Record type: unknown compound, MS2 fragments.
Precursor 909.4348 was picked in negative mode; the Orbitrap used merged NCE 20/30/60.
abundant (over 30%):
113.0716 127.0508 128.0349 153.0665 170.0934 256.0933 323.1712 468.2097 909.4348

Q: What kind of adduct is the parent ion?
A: [M-H]-
Q: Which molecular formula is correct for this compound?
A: C39H62N10O15
Q: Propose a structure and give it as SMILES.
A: CC(=O)NC(CCCCN)C(=O)N1CCCC1C(=O)NC(CO)C(=O)NC(CO)C(=O)N1CCCC1C(=O)N1CCCC1C(=O)NC(CCC(=O)O)C(=O)NC(CCC(N)=O)C(=O)O
